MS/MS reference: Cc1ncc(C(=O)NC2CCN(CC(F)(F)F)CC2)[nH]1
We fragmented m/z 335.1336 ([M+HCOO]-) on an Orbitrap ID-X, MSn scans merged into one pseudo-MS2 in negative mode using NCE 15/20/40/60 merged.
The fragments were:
mz,intensity
40.019,3
41.998,6
81.046,100
124.052,10
176.083,2
219.125,2
249.116,4
269.122,15
289.128,76
